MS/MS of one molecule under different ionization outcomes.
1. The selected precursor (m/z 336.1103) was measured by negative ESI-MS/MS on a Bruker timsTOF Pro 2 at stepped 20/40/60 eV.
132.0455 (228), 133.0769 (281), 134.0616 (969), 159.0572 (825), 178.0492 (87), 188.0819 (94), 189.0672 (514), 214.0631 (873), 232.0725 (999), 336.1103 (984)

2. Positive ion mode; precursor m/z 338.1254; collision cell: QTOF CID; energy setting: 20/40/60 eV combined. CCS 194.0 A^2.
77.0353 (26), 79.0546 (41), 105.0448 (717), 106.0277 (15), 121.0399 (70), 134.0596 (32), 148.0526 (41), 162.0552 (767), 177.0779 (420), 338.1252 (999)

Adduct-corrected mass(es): 337.1176 from 336.1103 as [M-H]-; 337.1181 from 338.1254 as [M+H]+.
formula: C17H15N5O3
fragments: from the [M-H]- precursor, 189.0672 C10H9N2O2-; 159.0572 C9H7N2O-; 134.0616 C8H8NO-; 133.0769 C8H9N2-; 132.0455 C8H6NO-
smiles: O=C(NCc1nc(-c2ccncc2)no1)c1cc2c([nH]c1=O)CCC2
